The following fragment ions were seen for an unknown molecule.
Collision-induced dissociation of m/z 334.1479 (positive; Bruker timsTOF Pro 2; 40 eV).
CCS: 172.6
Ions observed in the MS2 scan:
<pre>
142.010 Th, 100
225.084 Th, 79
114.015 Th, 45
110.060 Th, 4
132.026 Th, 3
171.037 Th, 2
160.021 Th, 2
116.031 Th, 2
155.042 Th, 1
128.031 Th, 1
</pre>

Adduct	[M+H]+
Formula	C16H17F2N5O
Smiles	O=C(c1ncc(F)cc1F)N1CCCC1Cn1cc(C2CC2)nn1
